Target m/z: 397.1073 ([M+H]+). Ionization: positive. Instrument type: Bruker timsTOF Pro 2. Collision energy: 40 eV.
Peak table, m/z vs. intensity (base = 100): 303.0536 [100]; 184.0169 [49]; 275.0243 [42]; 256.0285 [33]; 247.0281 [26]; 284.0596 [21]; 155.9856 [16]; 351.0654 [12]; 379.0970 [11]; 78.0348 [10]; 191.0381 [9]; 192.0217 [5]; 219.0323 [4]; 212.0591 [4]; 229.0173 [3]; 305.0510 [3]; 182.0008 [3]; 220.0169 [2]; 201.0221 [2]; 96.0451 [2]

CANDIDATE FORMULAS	C15H14F2N6O5 (+1.6 ppm), C20H17ClN4O3 (+2.8 ppm), C12H22Cl2N8OS (-3.6 ppm), C13H20N2O12 (-4.0 ppm), C10H12F4N10O3 (-7.5 ppm); 202 CHNOPSFCl formulas within 10 ppm
FORMULA	C20H17ClN4O3
FRAGMENTS	379.0970 C20H16ClN4O2+, 351.0654 C18H12ClN4O2+, 303.0536 C15H12ClN2O3+, 256.0285 C13H7ClN3O+, 219.0323 C11H8ClN2O+, 184.0169 C8H7ClNO2+, 155.9856 C6H3ClNO2+, 78.0348 C5H4N+
GROUPS	amide; benzene ring; pyridine; aryl chloride
SMILES	CCOc1ncc(C(=O)Nc2cccc(C(=O)Nc3ccccn3)c2)cc1Cl
NAME	5-chloro-6-ethoxy-N-{3-[(pyridin-2-yl)carbamoyl]phenyl}pyridine-3-carboxamide
